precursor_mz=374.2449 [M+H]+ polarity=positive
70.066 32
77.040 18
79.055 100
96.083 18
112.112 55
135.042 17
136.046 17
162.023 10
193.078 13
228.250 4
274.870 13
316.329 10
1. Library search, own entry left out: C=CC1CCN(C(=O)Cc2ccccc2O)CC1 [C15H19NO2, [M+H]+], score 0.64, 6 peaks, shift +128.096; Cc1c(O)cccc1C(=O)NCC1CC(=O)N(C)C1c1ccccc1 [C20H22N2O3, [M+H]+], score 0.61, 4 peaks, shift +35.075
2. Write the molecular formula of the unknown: C21H31N3O3
3. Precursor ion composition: C21H32N3O3+
4. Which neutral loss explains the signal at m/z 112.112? C14H18N2O3
5. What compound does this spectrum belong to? N-[(1,3-dioxaindan-4-yl)methyl]-3-[(4-methylpiperidin-1-yl)methyl]piperidine-1-carboxamide
6. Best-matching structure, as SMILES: CC1CCN(CC2CCCN(C(=O)NCc3cccc4c3OCO4)C2)CC1
7. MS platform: Bruker timsTOF Pro 2
8. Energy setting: 60 eV
9. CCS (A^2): 182.0
